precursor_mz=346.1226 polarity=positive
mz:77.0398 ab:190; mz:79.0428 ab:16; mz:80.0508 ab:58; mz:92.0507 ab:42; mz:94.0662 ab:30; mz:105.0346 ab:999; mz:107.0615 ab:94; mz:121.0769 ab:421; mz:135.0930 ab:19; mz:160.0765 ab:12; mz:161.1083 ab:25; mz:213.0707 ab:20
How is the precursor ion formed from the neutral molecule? [M+H]+. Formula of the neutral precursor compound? C17H19N3O3S. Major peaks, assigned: 121.0769 C7H9N2+, 105.0346 C7H5O+, 77.0398 C6H5+. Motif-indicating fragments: 105.0346 = benzoyl, 77.0398 = phenyl. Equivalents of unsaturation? 10. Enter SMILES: c1cccc(C(=O)N2CC(S(=O)(=O)N(C)Cc3ccncc3)C2)c1. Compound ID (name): 1-benzoyl-N-methyl-N-[(pyridin-4-yl)methyl]azetidine-3-sulfonamide. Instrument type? Bruker timsTOF Pro 2. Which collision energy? 40 eV. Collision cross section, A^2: 177.4.
